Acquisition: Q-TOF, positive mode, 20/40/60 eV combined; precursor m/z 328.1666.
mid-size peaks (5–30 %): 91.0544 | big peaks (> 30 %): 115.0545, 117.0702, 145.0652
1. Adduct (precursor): [M+H]+
2. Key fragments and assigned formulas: 145.0652 C10H9O+; 117.0702 C9H9+; 115.0545 C9H7+; 91.0544 C7H7+
3. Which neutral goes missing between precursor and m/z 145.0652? C8H13N3O2
4. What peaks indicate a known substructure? 91.0544 = benzyl/tropylium
5. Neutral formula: C18H21N3O3
6. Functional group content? amide, benzene ring, morpholine
7. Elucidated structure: Cc1noc(C2C(C)OCCN2C(=O)c2cccc3c2CCC3)n1
